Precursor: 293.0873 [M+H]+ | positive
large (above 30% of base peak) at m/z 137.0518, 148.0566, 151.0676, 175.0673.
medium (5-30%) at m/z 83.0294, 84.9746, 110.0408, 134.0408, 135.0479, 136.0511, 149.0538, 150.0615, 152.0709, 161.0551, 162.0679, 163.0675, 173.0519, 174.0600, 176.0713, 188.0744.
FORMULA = C13H13FN4OS
FRAGMENTS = 175.0673 C10H8FN2+; 151.0676 C8H8FN2+; 148.0566 C9H7FN+; 137.0518 C7H6FN2+; 110.0408 C6H5FN+
SMILES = C1CCN(C)c2cc(F)ccc2N1C(=O)c1csnn1
INSTRUMENT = Bruker timsTOF Pro 2
COLLISION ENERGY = 60 eV
CCS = 157.7
